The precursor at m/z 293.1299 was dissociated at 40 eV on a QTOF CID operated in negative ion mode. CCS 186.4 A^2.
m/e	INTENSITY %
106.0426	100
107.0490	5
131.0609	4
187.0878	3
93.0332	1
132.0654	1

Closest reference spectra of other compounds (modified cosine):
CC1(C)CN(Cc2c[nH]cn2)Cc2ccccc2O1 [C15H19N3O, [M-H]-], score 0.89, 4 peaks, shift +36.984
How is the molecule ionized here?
[M-H]-
Q: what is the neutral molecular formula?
C18H18N2O2
Putative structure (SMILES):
Cc1coc(-c2cc(NCc3cccc(O)c3)ccc2C)n1
